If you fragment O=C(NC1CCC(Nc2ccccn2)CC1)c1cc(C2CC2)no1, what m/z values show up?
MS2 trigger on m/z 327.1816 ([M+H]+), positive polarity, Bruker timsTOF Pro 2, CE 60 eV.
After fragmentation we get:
**dominant [over 30%]** 122.024 [C6H4NO2+]	95.060 [C5H7N2+]	78.033 [C5H4N+]	94.029 [C5H4NO+]	119.061 [C7H7N2+]	81.070 [C6H9+]	79.054 [C6H7+]
**intermediate [5 to 30%]** 80.049 [C5H6N+]
